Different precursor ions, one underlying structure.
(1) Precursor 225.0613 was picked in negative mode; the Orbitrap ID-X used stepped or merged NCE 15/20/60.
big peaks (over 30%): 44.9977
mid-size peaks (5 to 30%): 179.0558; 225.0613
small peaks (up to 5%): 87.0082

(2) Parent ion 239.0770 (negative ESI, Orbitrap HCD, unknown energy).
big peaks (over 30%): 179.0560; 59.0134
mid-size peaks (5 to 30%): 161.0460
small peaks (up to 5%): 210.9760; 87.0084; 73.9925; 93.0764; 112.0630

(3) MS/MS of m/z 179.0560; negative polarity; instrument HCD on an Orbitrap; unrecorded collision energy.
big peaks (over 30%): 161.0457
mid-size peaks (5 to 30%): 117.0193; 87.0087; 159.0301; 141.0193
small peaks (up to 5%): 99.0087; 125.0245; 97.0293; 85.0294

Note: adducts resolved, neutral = 180.0631 from 225.0613 as [M+HCOO]-, 180.0631 from 239.0770 as [M+CH3COO]-, 180.0633 from 179.0560 as [M-H]-.
MolecularFormula: C6H12O6
Major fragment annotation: from the [M+CH3COO]- precursor, 179.0560 C6H11O6-, 161.0460 C6H9O5-, 87.0084 C3H3O3-, 59.0134 C2H3O2-
Assign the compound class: Organic oxygen compounds > Organooxygen compounds > Alcohols and polyols
NP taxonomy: Carbohydrates > Polyols
Which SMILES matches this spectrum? OC1C(O)C(O)C(O)C(O)C1O
Which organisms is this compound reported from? Glycine max, Pisum sativum and others
